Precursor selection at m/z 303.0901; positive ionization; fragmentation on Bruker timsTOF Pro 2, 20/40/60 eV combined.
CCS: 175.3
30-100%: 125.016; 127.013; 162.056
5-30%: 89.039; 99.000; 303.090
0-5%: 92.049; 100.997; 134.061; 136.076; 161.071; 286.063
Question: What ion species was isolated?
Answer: [M+H]+
Question: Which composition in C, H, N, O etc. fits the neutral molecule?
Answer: C16H15ClN2O2
Question: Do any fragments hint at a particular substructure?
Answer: 125.016 = chlorobenzyl
Question: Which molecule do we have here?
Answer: N-[(3-chlorophenyl)methyl]-3-acetamidobenzamide
Question: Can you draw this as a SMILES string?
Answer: CC(=O)Nc1cccc(C(=O)NCc2cccc(Cl)c2)c1
